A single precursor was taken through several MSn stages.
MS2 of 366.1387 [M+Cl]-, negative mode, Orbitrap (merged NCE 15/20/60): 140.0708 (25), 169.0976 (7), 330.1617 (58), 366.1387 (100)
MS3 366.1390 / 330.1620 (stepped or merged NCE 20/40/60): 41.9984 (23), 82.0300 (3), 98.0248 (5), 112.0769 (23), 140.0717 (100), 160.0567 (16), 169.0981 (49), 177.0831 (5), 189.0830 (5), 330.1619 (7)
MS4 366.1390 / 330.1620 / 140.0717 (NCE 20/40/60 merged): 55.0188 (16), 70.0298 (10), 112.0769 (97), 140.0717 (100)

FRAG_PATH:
C18H22ClFN3O2-, minus ClH gives C18H21FN3O2-, minus C11H11FN2 gives C7H10NO2-
- Formula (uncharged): C18H22FN3O2
- Please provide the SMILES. O=C(NC(C)C)C1CC(=O)N(CCc2c[nH]c3ccc(F)cc23)C1
- Can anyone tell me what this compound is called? 1-[2-(5-fluoro-1H-indol-3-yl)ethyl]-5-oxo-N-(propan-2-yl)pyrrolidine-3-carboxamide
